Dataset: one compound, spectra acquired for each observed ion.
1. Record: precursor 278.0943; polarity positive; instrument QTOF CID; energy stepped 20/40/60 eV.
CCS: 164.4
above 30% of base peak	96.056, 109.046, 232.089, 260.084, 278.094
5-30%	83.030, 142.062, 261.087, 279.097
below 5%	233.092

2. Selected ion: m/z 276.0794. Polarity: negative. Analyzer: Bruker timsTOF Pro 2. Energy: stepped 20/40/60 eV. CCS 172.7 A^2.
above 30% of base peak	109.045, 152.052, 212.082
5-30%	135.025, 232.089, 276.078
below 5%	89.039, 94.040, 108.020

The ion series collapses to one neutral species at 277.0870 from 278.0943 as [M+H]+, 277.0867 from 276.0794 as [M-H]-.
formula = C13H12FN3O3
fragments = from the [M-H]- precursor, 232.089 C12H11FN3O-, 212.082 C12H10N3O-, 152.052 C8H7FNO-, 135.025 C8H4FO-, 109.045 C7H6F-
smiles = O=C(O)Cn1ccc(NC(=O)Cc2cccc(F)c2)n1
